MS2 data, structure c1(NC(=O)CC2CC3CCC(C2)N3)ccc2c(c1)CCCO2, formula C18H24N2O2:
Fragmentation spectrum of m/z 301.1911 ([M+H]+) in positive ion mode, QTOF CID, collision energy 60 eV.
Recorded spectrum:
strong (>30%): 77.0383 [C6H5+] 79.0537 [C6H7+] 81.0695 [C6H9+] 91.0544 [C7H7+] 93.0700 [C7H9+] 120.0804 [C8H10N+] 124.1123 [C8H14N+] 148.0758 [C9H10NO+]
CCS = 182.1
